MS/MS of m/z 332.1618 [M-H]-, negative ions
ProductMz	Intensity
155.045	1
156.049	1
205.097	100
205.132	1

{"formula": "C17H23N3O4", "fragments": "205.097 C11H13N2O2-", "rdbe": "8", "smiles": "C(=O)(OC)N1CCc2ccc(NC(=O)NC3CCOCC3)cc2C1", "instrument": "Orbitrap ID-X", "collision_energy": "NCE 30"}
